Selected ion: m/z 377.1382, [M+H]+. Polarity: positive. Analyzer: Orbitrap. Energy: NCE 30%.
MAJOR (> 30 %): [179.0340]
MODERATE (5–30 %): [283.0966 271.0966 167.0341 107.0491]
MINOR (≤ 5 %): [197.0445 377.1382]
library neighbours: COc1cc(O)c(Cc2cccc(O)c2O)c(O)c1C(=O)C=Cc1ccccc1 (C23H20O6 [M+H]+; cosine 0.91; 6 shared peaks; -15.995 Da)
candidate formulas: C23H20O5 (-0.4 ppm), C14H26ClFO8 (+2.4 ppm), C15H28Cl2F2N2S (-2.4 ppm); 62 CHNOPSFCl formulas within 5 ppm
formula: C23H20O5
precursor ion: C23H21O5+
fragments: 283.0966 C17H15O4+, 271.0966 C16H15O4+, 179.0340 C9H7O4+, 167.0341 C8H7O4+, 107.0491 C7H7O+
class: Phenylpropanoids and polyketides > Diarylheptanoids > Linear diarylheptanoids
smiles: COc1cc(O)c(Cc2ccccc2O)c(O)c1C(=O)C=Cc1ccccc1
